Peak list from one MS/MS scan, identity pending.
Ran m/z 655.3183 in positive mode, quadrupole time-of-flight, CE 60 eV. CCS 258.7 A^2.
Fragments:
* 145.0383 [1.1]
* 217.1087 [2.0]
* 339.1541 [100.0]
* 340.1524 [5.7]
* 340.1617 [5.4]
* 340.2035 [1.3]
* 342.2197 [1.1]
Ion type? [2M+Na]+. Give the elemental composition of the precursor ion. C30H40N12NaO4+. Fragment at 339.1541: C15H20N6NaO2+. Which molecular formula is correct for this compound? C15H20N6O2. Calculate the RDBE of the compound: 9. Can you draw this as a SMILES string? COc1ccnc(N2CCN(C(=O)Cn3cc(C)cn3)CC2)n1. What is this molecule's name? 1-[4-(4-methoxypyrimidin-2-yl)piperazin-1-yl]-2-(4-methyl-1H-pyrazol-1-yl)ethan-1-one.
